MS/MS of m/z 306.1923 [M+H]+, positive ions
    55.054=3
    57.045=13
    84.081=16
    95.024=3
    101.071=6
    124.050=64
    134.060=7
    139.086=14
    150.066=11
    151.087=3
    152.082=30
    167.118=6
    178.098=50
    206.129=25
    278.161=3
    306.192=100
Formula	C15H23N5O2
Fragments	206.129 C11H16N3O+, 178.098 C9H12N3O+, 152.082 C7H10N3O+, 124.050 C5H6N3O+, 84.081 C5H10N+
Diagnostic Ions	84.081 = tetrahydropyridinium (piperidine type)
Smiles	N1(C2CCN(c3cc(OCC)ncn3)CC2)CCCNC1=O
Instrument	Orbitrap ID-X
Collision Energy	NCE 20/45/60 merged
